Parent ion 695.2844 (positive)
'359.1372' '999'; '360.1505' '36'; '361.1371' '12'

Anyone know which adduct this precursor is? [2M+Na]+
What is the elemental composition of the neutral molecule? C20H20N2O3
MS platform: Bruker timsTOF Pro 2
Collision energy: 40 eV
Collision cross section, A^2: 246.4
